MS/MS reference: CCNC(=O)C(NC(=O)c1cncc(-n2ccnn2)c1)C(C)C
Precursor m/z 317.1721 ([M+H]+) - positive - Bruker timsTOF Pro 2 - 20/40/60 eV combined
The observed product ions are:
70.066 / 46; 76.019 / 94; 78.035 / 63; 79.042 / 42; 90.035 / 229; 117.045 / 432; 134.049 / 37; 145.040 / 440; 147.057 / 104; 161.072 / 40; 173.060 / 42; 176.096 / 114; 216.114 / 999; 244.119 / 176
